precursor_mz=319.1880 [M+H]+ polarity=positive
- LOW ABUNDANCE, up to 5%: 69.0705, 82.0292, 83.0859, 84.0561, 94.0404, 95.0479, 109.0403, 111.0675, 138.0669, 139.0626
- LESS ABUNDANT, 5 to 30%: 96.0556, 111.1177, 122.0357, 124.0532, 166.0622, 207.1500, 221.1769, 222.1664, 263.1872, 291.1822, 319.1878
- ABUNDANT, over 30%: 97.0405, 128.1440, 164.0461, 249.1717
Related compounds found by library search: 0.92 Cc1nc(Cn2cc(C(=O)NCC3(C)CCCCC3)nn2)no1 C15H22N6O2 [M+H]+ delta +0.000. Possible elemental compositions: C15H22N6O2 (+0.9 ppm), C17H31ClOS (+7.3 ppm), C15H27FN2O2S (+9.4 ppm); 24 CHNOPSFCl formulas within 10 ppm. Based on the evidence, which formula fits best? C15H22N6O2. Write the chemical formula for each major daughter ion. 138.0669 C6H8N3O+, 128.1440 C8H18N+, 122.0357 C5H4N3O+, 111.1177 C8H15+, 97.0405 C4H5N2O+. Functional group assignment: amide. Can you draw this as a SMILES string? O=C(NCCC1CCCCC1)c1cn(Cc2noc(C)n2)nn1. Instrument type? Bruker timsTOF Pro 2. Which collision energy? 20/40/60 eV combined. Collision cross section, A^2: 186.0.
